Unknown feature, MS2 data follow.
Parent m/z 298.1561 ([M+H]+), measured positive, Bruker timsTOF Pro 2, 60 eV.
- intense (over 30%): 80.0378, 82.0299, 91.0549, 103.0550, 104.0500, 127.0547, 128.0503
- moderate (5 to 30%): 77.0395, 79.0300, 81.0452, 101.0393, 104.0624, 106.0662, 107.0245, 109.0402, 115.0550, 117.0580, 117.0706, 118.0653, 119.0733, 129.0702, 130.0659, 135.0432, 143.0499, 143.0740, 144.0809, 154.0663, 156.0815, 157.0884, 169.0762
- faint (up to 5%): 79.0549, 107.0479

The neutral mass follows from [M+H]+ as 298.1561 - 1.0073 = 297.1488 Da.
A 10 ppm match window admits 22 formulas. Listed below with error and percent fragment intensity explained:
C10H19N9S +1.4 ppm, 84%
C17H19N3O2 +3.7 ppm, 100%
C12H17F2N7 -8.5 ppm, 86%
C10H16FN9O +8.9 ppm, 100%
C22H19N -9.8 ppm, 76%
Coverage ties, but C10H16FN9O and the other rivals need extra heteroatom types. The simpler C17H19N3O2 is right (+3.7 ppm; RDBE 10).
Breaking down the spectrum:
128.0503 C9H6N+, loss of C8H14N2O2
127.0547 C10H7+, loss of C7H13N3O2
103.0550 C8H7+, loss of C9H13N3O2
91.0549 C7H7+, loss of C10H13N3O2; benzyl/tropylium
80.0378 C4H4N2+, loss of C13H16NO2
Possible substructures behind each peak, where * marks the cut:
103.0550 *CC(*)c1ccccc1
91.0549 *C(*)c1ccccc1
80.0378 *c1cncnc1
Which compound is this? 5,5-dimethyl-2-phenyl-4-(pyrimidine-5-carbonyl)morpholine, C17H19N3O2, SMILES CC1(C)COC(c2ccccc2)CN1C(=O)c1cncnc1.
